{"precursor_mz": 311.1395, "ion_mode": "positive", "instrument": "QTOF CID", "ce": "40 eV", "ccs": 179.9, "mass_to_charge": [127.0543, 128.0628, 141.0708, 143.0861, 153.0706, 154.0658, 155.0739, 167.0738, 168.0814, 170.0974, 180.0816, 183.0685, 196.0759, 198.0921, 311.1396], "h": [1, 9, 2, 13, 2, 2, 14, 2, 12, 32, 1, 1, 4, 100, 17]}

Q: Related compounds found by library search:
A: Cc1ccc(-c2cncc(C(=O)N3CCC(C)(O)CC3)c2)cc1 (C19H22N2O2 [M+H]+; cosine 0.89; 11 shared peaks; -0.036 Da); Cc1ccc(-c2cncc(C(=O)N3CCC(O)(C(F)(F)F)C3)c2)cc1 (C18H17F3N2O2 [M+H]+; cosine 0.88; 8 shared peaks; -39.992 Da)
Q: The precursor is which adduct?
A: [M+H]+
Q: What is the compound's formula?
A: C18H18N2O3
Q: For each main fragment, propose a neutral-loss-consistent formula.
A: 198.0921 C13H12NO+; 196.0759 C13H10NO+; 170.0974 C12H12N+; 168.0814 C12H10N+; 155.0739 C11H9N+
Q: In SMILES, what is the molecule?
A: Cc1ccc(-c2cncc(C(=O)N3CCC(C(=O)O)C3)c2)cc1
